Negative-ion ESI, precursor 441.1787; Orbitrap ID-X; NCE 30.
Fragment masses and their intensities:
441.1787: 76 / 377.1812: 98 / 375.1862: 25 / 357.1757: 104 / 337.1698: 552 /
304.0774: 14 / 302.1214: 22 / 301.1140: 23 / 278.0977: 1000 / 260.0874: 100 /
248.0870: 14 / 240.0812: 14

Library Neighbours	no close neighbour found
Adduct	[M-H]-
Formula	C25H25F3N2O2
Fragments	357.1757 C24H22FN2-; 260.0874 C18H11FN-
Class	Alkaloids and derivatives / Harmala alkaloids
Smiles	CC1Cc2c([nH]c3ccccc23)C(c2c(F)cc(C=CC(=O)O)cc2F)N1CC(C)(C)F
